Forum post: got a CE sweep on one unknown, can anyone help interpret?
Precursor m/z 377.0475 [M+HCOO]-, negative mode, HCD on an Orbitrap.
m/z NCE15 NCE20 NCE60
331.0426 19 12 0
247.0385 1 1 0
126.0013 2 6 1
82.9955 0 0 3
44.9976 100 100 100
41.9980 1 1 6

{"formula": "C15H13ClN4OS", "smiles": "O=C(NCc1cn(Cc2ccccc2Cl)nn1)c1cccs1"}
